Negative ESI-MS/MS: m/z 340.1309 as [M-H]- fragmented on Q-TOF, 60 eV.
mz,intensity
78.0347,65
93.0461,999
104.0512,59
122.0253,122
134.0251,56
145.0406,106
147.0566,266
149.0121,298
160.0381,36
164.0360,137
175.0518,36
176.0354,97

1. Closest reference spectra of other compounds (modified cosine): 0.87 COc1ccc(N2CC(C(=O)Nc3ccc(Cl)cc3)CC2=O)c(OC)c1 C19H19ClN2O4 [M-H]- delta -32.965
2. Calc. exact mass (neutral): 341.1376
3. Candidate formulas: C9H21FN7O4P (+1.5 ppm), C11H16F5N7 (-1.6 ppm), C18H19N3O4 (+1.8 ppm); 55 CHNOPSFCl formulas within 10 ppm
4. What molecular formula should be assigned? C18H19N3O4
5. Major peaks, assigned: 176.0354 C9H6NO3-; 164.0360 C8H6NO3-; 147.0566 C8H7N2O-; 145.0406 C8H5N2O-; 134.0251 C7H4NO2-; 104.0512 C7H6N-; 93.0461 C5H5N2-; 78.0347 C5H4N-
6. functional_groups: amide, lactam, methoxy, benzene ring, pyridine
7. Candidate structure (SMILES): COc1ccc(N2CC(C(=O)Nc3ccncc3)CC2=O)c(OC)c1
